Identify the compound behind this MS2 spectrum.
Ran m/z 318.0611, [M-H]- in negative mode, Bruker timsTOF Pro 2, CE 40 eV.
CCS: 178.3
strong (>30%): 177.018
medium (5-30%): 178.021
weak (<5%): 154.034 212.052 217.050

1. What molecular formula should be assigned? C16H14FNO3S
2. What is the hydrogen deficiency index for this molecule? 10
3. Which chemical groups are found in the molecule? carboxylic acid; amide; benzene ring; pyrrolidine; thiophene; aryl fluoride
4. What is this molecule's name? 1-[5-(3-fluorophenyl)thiophene-2-carbonyl]pyrrolidine-2-carboxylic acid
5. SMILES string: O=C(O)C1CCCN1C(=O)c1ccc(-c2cccc(F)c2)s1
